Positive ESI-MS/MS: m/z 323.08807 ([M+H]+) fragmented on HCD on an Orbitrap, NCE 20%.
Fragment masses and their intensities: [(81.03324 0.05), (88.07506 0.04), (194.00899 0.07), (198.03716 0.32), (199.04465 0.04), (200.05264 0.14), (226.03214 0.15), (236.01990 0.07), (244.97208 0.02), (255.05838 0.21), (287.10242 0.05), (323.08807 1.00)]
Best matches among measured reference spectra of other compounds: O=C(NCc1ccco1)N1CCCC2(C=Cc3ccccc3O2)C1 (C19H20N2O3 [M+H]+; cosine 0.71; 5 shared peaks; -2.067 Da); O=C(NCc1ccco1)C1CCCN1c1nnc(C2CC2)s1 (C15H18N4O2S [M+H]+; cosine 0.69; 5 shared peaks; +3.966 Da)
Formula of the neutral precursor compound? C15H18N2O2S2
What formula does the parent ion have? C15H19N2O2S2+
Elucidated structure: Cc1nc(-c2cccs2)c(CCC(=O)N2CCOCC2)s1
